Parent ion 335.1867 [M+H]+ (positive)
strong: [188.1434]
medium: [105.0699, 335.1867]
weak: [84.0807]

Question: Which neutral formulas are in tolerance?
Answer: C20H22N4O (+0.2 ppm), C20H30S2 (+1.6 ppm), C17H31FOS2 (-1.8 ppm), C8H25F2N8O2P (-3.6 ppm), C15H22F4N4 (+4.1 ppm); 17 CHNOPSFCl formulas within 5 ppm
Question: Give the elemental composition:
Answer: C20H22N4O
Question: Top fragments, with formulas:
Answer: 188.1434 C13H18N+; 105.0699 C8H9+
Question: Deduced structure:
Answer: C1(c2nc(-c3ccncc3)no2)CCCCN1Cc1ccc(C)cc1
Question: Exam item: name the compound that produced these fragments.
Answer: 4-(5-{1-[(4-METHYLPHENYL)METHYL]PIPERIDIN-2-YL}-1,2,4-OXADIAZOL-3-YL)PYRIDINE
Question: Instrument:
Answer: Orbitrap ID-X
Question: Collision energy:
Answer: NCE 15%
